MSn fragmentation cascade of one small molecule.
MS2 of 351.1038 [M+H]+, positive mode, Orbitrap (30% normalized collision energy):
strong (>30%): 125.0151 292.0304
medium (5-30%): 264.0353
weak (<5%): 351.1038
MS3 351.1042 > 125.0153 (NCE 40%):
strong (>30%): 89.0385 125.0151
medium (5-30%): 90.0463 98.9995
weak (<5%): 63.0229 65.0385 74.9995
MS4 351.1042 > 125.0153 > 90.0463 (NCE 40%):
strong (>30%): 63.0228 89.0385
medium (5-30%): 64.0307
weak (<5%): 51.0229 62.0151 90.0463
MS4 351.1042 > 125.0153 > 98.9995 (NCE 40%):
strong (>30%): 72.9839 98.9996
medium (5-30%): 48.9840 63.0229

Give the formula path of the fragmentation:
C16H20ClN4OS+ -(C9H14N4OS)-> C7H6Cl+ -(Cl)-> C7H6+
C16H20ClN4OS+ -(C9H14N4OS)-> C7H6Cl+ -(C2H2)-> C5H4Cl+
1. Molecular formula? C16H19ClN4OS
2. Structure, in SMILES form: C(=O)(CSc1cc(NCc2ccc(Cl)cc2)ncn1)NCCC
